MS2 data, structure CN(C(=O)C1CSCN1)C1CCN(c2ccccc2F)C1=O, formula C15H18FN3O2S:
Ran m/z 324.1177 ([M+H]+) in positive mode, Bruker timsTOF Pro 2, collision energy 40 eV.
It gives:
77.0396 = 2; 88.0225 = 31 C3H6NS+; 122.0405 = 4 C7H5FN+; 124.0562 = 100 C7H7FN+; 191.0986 = 8 C11H12FN2+;
193.1137 = 4 C11H14FN2+; 209.1091 = 5 C11H14FN2O+; 221.1097 = 5
Ion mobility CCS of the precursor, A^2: 170.8
